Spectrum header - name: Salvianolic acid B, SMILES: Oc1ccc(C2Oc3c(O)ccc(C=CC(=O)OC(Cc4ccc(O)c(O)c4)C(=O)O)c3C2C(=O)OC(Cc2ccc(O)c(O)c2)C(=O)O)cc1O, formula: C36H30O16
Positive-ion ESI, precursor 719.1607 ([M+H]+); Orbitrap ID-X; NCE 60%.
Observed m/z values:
107.049	100	C7H7O+
111.044	35	C6H7O2+
135.044	23	C8H7O2+
135.080	17
139.038	47	C7H7O3+
249.055	16
295.060	21	C17H11O5+
